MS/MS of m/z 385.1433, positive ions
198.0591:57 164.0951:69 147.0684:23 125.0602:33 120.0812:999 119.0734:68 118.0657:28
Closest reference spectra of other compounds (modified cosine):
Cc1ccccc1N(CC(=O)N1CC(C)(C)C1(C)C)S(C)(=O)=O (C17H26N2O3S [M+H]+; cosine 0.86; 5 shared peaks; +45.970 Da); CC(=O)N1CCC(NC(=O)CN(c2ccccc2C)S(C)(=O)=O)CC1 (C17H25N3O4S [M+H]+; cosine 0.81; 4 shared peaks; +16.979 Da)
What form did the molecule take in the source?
[M+H]+
Formula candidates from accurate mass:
C17H24N2O6S (+1.3 ppm), C12H19F3N6O5 (-2.3 ppm), C10H22ClFN10OS (-2.9 ppm), C18H25FN2O2S2 (+4.9 ppm); 128 CHNOPSFCl formulas within 10 ppm
What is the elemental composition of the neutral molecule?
C17H24N2O6S
Identify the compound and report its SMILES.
c1ccc(N(CC(=O)NC2(CC(=O)O)CCOCC2)S(C)(=O)=O)c(C)c1
Identity:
2-(4-{2-[N-(2-methylphenyl)methanesulfonamido]acetamido}oxan-4-yl)acetic acid
MS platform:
Bruker timsTOF Pro 2
Energy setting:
40 eV
CCS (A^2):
182.1
